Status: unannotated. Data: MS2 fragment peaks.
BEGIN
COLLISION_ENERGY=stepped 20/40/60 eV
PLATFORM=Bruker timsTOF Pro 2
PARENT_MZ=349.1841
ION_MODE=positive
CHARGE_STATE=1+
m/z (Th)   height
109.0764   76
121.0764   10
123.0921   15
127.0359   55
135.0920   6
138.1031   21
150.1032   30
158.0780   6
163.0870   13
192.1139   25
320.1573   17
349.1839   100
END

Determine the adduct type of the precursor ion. [M+H]+. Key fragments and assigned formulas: 192.1139 C10H14N3O+; 127.0359 C7H5F2+; 109.0764 C6H9N2+. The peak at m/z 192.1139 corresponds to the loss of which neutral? C8H9F2N. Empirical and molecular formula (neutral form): C18H22F2N4O. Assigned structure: Cc1c(C2CNCC2C(=O)N(C)Cc2ccc(F)cc2F)cnn1C.
